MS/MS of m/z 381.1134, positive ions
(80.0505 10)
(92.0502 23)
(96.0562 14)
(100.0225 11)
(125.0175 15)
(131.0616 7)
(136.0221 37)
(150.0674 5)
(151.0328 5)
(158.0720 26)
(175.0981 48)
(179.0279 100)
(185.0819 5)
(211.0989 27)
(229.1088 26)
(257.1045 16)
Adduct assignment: [M+H]+. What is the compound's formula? C18H16N6O2S. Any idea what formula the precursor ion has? C18H17N6O2S+. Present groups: amide; pyridine; thiophene; pyrazole. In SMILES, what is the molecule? O=C(CCc1nc(-c2ccsc2)no1)Nc1ccn(Cc2ccncc2)n1. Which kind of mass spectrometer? Bruker timsTOF Pro 2. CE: 40 eV. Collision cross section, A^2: 177.6.
